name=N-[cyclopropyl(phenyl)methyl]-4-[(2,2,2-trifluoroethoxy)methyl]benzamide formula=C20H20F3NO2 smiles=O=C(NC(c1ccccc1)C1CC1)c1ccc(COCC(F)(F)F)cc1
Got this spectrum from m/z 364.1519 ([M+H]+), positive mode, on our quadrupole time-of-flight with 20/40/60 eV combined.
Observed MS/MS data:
ProductMz	Relative intensity	ion
89.0390	10	C7H5+
91.0545	52	C7H7+
115.0544	4	C9H7+
116.0623	9	C9H8+
129.0703	8	C10H9+
131.0860	100	C10H11+
217.0477	35	C10H8F3O2+
364.1525	9	C20H21F3NO2+
Ion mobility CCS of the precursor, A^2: 190.6
